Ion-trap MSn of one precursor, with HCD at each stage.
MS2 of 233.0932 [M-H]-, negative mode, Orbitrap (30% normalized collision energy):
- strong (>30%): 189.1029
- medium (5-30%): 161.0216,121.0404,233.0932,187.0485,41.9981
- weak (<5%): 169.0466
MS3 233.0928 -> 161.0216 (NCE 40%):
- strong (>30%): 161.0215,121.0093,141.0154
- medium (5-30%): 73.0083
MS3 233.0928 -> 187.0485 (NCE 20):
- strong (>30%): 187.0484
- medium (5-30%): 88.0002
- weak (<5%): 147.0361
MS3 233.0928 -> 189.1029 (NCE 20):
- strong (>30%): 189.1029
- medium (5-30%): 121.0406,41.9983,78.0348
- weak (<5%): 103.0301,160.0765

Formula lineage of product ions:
C12H13N2O3- -(CO2)-> C11H13N2O-
1. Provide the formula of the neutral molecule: C12H14N2O3
2. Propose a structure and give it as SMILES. O=C(O)C1CCCN(C(=O)c2ccccn2)C1
